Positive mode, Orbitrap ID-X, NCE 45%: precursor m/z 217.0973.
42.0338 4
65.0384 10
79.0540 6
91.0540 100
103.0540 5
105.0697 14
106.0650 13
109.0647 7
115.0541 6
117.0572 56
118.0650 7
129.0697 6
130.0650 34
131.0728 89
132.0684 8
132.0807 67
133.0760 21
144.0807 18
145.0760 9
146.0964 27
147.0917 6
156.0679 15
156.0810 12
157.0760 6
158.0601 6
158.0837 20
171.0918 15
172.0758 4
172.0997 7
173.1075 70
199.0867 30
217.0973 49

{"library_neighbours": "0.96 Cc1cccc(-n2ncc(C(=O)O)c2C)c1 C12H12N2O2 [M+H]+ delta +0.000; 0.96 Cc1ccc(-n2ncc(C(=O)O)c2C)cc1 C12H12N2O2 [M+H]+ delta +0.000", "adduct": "[M+H]+", "neutral_mass": "216.0899", "formula": "C12H12N2O2", "fragments": "199.0867 C12H11N2O+; 173.1075 C11H13N2+; 91.0540 C7H7+", "neutral_losses": "H2O (water) to 199.0867; CO2 (carbon dioxide) to 173.1075", "smiles": "c1nn(-c2ccccc2C)c(C)c1C(=O)O"}
